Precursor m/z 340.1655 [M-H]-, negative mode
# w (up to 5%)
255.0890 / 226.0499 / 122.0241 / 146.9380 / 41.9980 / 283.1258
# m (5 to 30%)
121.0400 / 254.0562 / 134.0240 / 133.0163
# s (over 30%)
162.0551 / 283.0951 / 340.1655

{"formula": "C19H23N3O3", "fragments": "283.0951 C15H13N3O3-; 254.0562 C13H8N3O3-; 162.0551 C9H8NO2-; 121.0400 C6H5N2O-", "groups": "amide, benzene ring, pyridine", "smiles": "CCCCOc1ccc(C=NNC(=O)c2cccnc2)cc1OCC", "name": "N'-(4-butoxy-3-ethoxybenzylidene)nicotinohydrazide", "instrument": "Orbitrap ID-X", "collision_energy": "30% (normalized)"}
